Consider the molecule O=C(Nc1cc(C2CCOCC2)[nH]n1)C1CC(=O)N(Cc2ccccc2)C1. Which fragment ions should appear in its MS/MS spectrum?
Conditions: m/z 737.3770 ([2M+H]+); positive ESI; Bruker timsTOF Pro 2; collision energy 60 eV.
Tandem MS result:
+++ (above 30% of base peak)	250.1193 / 91.0542
++ (5-30%)	369.1932 / 168.1132 / 120.0810 / 232.1066 / 222.1237
+ (below 5%)	258.1614 / 220.1107 / 232.1124 / 340.1655 / 220.1061 / 223.1222 / 204.1113
CCS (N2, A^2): 277.3
